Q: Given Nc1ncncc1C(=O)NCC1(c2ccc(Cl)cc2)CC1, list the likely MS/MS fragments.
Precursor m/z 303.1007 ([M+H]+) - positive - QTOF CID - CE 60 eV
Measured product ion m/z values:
102.0468 100 C8H6+
137.0164 90 C8H6Cl+
129.0709 87 C10H9+
125.0161 86 C7H6Cl+
101.0393 73 C8H5+
115.0548 59 C9H7+
128.0629 50 C10H8+
95.0248 44
Collision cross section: 171.5
